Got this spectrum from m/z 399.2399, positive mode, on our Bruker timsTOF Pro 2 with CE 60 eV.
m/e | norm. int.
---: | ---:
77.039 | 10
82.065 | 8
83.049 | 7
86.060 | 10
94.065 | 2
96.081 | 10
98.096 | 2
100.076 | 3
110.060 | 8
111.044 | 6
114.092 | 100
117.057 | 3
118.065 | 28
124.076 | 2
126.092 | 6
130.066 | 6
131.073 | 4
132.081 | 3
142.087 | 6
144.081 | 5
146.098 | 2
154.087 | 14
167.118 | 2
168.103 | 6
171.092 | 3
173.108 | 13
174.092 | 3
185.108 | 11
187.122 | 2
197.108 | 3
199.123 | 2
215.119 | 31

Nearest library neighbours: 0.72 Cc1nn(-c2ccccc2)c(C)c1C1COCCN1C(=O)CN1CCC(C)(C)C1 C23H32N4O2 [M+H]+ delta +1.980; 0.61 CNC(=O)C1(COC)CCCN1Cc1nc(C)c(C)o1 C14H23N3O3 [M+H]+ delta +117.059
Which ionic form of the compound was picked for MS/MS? [M+H]+
Possible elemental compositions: C22H30N4O3 (+2.1 ppm), C13H35N8O2PS (-3.8 ppm), C10H27F5N10O (+9.2 ppm); 60 CHNOPSFCl formulas within 10 ppm
Chemical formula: C22H30N4O3
Q: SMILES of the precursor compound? CNC(=O)CCCCC(=O)N1CCOCC1c1c(C)nn(-c2ccccc2)c1C
